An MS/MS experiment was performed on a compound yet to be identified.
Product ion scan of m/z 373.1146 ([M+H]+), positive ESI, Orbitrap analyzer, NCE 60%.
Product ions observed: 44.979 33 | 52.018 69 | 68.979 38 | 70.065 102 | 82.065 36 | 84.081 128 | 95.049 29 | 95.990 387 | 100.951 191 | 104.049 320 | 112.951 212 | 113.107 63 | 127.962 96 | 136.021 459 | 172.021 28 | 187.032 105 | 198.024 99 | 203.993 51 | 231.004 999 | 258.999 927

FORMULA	C18H20N4OS2
GROUPS	amide; secondary amine; aniline nitrogen; benzene ring; piperidine; thiophene; thiazole
SMILES	CNC1CCCN(C(=O)c2cc3sc(Nc4ccccc4)nc3s2)C1
